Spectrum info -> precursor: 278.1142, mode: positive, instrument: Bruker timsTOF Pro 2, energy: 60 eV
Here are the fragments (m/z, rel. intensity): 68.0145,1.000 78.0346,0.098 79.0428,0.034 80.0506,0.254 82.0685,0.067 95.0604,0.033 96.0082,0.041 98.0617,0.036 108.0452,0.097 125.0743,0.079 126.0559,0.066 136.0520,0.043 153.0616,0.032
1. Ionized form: [M+H]+
2. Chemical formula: C13H15N3O4
3. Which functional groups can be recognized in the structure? amide, imide
4. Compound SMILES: O=C(NCCN1C(=O)CCC1=O)c1conc1C1CC1
5. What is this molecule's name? 3-cyclopropyl-N-[2-(2,5-dioxopyrrolidin-1-yl)ethyl]-1,2-oxazole-4-carboxamide
